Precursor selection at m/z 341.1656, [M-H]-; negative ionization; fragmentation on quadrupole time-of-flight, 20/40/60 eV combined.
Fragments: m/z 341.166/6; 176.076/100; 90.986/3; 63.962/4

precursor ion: C15H25N4O3S-
formula: C15H26N4O3S
rdbe: 5
groups: sulfone; urea; pyrazole
smiles: CC(C)c1nn(C)cc1NC(=O)N1CCC(C)(C)S(=O)(=O)CC1
